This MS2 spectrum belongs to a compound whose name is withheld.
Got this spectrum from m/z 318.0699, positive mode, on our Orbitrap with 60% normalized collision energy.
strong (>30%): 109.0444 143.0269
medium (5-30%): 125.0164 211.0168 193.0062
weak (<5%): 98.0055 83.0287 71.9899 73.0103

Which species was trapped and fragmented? [M+H]+. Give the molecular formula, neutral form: C15H12FN3O2S. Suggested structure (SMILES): Cc1cn2c(=O)c(C(=O)NCc3ccc(F)cc3)cnc2s1.
